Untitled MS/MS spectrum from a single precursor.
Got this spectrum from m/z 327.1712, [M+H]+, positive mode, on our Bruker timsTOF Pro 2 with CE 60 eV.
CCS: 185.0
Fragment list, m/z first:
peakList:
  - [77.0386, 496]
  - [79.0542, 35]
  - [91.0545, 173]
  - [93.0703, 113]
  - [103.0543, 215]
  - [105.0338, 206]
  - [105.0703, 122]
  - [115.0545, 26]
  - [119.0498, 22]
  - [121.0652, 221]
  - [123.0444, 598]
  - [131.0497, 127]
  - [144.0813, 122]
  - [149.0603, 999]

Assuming [M+H]+, what neutral mass results? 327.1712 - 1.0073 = 326.1639 Da.
We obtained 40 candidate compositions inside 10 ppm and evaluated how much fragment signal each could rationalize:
C16H23FN2O4 -0.8 ppm, 100%
C19H22N2O3 +2.7 ppm, 100%
C13H23N6O2P +5.9 ppm, 100%
C12H19FN8O2 +7.4 ppm, 100%
C16H26N2O3S -7.6 ppm, 100%
Parsimony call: C19H22N2O3 (+2.7 ppm, RDBE 10) beats C16H23FN2O4, which covers the fragments equally but needs more heteroatom kinds.
Main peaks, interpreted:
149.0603 C9H9O2+, loss of C10H14N2O
123.0444 C7H7O2+, loss of C12H16N2O
121.0652 C8H9O+, loss of C11H14N2O2
103.0543 C8H7+, loss of C11H16N2O3
77.0386 C6H5+, loss of C13H18N2O3; phenyl
Annotation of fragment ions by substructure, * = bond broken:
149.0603 *Cc1ccc2c(c1)OCCO2
121.0652 *Cc1ccccc1C(*)=O
103.0543 *CCc1ccccc1*
77.0386 *c1ccccc1*
Our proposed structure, CNCCc1ccccc1C(=O)NCc1ccc2c(c1)OCCO2, matches the formula C19H22N2O3.
